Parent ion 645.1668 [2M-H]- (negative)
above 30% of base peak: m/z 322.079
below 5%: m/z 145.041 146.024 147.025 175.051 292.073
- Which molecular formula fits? C15H12F3N3O2
- Main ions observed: 145.041 C8H5N2O-
- What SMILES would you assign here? O=C(Nc1cnc2c(c1)COCC2)c1ccc(C(F)(F)F)nc1
- Compound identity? N-{5H,7H,8H-pyrano[4,3-b]pyridin-3-yl}-6-(trifluoromethyl)pyridine-3-carboxamide
- Instrument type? Bruker timsTOF Pro 2
- CE: 20/40/60 eV combined
- Collision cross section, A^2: 246.4
